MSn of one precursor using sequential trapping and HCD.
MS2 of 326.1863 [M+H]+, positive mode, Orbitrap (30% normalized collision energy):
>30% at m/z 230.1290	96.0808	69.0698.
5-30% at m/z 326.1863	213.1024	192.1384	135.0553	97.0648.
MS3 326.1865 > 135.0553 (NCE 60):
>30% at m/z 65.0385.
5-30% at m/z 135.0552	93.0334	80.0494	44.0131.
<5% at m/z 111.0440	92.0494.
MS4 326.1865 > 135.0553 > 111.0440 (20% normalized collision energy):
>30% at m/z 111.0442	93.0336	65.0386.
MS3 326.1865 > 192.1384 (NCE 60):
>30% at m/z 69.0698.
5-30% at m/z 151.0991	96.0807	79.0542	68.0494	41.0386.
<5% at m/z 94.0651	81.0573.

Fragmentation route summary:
C19H24N3O2+ -(C12H17NO)-> C7H7N2O+
C19H24N3O2+ -(C7H6N2O)-> C12H18NO+
formula: C19H23N3O2
smiles: O=C(C1CCCC1)N1CC2CCC2(Nc2nc3ccccc3o2)C1
